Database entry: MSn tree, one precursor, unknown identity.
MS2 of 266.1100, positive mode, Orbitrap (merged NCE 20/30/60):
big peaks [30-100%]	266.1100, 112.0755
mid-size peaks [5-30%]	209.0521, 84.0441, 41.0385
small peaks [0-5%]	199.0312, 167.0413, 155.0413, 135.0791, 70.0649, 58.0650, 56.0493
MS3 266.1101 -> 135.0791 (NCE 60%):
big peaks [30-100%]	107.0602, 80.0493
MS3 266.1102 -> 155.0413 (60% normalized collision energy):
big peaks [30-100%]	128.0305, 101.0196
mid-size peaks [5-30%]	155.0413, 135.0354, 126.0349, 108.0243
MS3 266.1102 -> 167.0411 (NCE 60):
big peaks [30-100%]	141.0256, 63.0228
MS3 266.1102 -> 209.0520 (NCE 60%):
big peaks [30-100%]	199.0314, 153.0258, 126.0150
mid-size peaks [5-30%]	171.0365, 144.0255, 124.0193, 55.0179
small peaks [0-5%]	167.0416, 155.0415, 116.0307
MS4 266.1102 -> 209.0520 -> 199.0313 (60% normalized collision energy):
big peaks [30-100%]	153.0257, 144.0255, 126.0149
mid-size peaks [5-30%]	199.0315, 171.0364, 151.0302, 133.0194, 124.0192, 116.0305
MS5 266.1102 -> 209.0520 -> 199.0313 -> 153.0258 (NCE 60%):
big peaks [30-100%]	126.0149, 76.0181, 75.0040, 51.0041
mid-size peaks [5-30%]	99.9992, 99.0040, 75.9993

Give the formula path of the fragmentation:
C13H14F2N3O+ -(C6H9NO)-> C7H5F2N2+
C13H14F2N3O+ -(C5H9NO)-> C8H5F2N2+
C13H14F2N3O+ -(C3H7N)-> C10H7F2N2O+
{"adduct": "[M+H]+", "formula": "C13H13F2N3O", "smiles": "O=C(CCn1cnc2cc(F)c(F)cc21)NC1CC1"}
